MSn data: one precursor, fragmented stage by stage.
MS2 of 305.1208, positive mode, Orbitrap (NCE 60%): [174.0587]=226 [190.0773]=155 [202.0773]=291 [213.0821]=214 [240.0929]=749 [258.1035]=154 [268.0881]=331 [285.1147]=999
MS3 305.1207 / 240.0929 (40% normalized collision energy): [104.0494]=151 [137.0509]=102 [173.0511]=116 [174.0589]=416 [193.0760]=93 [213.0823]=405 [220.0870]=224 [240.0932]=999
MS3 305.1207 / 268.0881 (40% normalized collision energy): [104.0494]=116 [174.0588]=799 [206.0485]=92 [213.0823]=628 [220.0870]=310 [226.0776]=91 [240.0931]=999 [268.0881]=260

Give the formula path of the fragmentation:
C15H15F2N4O+, minus CH4FNO gives C14H11FN3+
C15H15F2N4O+, minus FH4N gives C15H11FN3O+
Adduct: [M+H]+
Formula: C15H14F2N4O
Name: 3-fluoro-1-(5-fluoro-6-phenylpyrimidin-4-yl)pyrrolidine-3-carboxamide
Smiles: NC(=O)C1(F)CCN(c2ncnc(-c3ccccc3)c2F)C1
